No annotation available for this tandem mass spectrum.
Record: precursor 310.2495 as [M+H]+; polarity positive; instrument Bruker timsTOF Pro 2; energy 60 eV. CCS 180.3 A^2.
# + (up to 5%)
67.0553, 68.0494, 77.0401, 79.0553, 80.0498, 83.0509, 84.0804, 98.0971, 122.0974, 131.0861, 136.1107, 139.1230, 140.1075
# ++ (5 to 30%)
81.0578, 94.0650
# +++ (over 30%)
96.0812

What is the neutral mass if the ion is [M+H]+? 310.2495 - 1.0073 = 309.2422 Da.
Filtering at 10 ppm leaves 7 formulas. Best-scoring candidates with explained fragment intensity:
C14H32FN3O3 -1.8 ppm, 4%
C17H31N3O2 +1.9 ppm, 99%
C10H28FN9O +6.9 ppm, 12%
C12H29F2N7 -9.8 ppm, 7%
Result: C17H31N3O2 explains the most MS/MS signal at +1.9 ppm, RDBE 4.
Interpretation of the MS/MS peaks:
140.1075 C8H14NO+, loss of C9H18N2O
136.1107 C9H14N+, loss of C8H18N2O2
96.0812 C6H10N+, loss of C11H22N2O2
94.0650 C6H8N+, loss of C11H24N2O2
81.0578 C5H7N+, loss of C12H25N2O2
68.0494 C4H6N+, loss of C13H26N2O2
67.0553 C5H7+, loss of C12H25N3O2
Fragments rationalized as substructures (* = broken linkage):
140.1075 *C(=O)CC1CCN(C)CC1
136.1107 *C1CCN(C2CCCC2*)C1
96.0812 *C1CCN(C)CC1
94.0650 *CC1CCN(*)CC1
Our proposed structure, CN1CCC(CC(=O)NC2CCCC2N2CCC(O)C2)CC1, matches the formula C17H31N3O2.
Stereo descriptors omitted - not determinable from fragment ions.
